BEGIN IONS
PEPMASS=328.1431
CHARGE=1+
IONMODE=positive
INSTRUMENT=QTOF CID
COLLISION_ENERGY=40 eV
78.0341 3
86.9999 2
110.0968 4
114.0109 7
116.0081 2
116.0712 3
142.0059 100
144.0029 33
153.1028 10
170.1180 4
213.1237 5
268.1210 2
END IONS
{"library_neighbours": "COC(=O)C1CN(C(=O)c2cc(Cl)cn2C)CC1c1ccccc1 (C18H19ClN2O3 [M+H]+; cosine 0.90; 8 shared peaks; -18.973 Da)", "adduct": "[M+H]+", "neutral_mass": "327.1350", "formula": "C15H22ClN3O3", "groups": "ester; amide; methoxy; tertiary amine; piperidine; aryl chloride", "smiles": "COC(=O)CN1CCCC(CNC(=O)c2cc(Cl)cn2C)C1"}
